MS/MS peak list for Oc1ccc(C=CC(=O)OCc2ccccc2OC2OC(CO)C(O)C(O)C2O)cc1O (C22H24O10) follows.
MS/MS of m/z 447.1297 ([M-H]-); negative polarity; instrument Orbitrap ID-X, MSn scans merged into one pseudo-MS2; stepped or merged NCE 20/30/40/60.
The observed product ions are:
[89.0397 [7] C7H5-; 133.0295 [17] C8H5O2-; 134.0374 [24] C8H6O2-; 135.0451 [100] C8H7O2-; 161.0243 [25] C9H5O3-; 179.0349 [52] C9H7O4-; 285.0755 [11] C16H13O5-; 447.1272 [7]]
